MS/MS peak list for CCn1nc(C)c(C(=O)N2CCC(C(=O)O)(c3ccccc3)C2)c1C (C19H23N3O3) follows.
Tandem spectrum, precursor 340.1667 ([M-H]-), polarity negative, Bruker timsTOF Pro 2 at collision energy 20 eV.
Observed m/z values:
296.1765 100 C18H22N3O-, 166.1005 17 C8H12N3O-, 117.0727 13 C9H9-
